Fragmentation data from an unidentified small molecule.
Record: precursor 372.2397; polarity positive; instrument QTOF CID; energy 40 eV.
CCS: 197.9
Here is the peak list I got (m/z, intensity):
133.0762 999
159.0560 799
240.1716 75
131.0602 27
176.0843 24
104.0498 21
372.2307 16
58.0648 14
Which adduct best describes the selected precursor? [M+H]+. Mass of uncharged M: 371.2321. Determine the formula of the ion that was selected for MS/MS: C20H30N5O2+. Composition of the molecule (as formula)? C20H29N5O2. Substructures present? amide; tertiary amine; pyridine; imidazole. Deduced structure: Cc1ccn2c(C(=O)NC3CCC(CNC(=O)CCN(C)C)C3)cnc2c1.
